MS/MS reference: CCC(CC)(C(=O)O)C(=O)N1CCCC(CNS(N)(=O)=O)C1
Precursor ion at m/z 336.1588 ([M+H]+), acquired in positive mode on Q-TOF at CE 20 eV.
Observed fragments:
mz           Height
319.133      100
141.103      70
318.149      60
257.187      47
211.181      39
115.124      35
194.097      32
273.127      28
239.176      27
291.139      22
177.070      22
336.159      19
290.154      17
115.076      9
213.198      8
301.122      6
